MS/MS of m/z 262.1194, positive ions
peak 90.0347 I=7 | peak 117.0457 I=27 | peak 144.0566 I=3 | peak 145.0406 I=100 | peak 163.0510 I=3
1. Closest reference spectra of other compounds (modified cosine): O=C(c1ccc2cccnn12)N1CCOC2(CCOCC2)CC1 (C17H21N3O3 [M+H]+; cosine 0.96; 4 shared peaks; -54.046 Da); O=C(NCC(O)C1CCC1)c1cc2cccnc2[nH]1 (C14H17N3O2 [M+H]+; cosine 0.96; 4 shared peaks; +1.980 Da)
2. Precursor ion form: [M+H]+
3. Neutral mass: 261.1113
4. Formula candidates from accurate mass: C13H15N3O3 (+3.0 ppm), C9H19F3NO2P (+6.0 ppm), C10H19N3O3S (-9.9 ppm); 16 CHNOPSFCl formulas within 10 ppm
5. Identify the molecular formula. C13H15N3O3
6. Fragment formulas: 145.0406 C8H5N2O+; 117.0457 C7H5N2+
7. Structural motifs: carboxylic acid; amide; pyridine; imidazole
8. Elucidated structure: CC(C)C(NC(=O)c1cn2ccccc2n1)C(=O)O
9. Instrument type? Bruker timsTOF Pro 2
10. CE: 40 eV
11. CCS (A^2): 163.3
